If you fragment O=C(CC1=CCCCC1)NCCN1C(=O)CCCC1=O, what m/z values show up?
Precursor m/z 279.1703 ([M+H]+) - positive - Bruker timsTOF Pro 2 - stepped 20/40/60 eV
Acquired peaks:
- major (30-100%): 140.071; 157.098
- moderate (5-30%): 95.086; 112.076; 139.087; 183.077; 279.171
- minor (0-5%): 81.070; 93.070; 123.081; 166.123
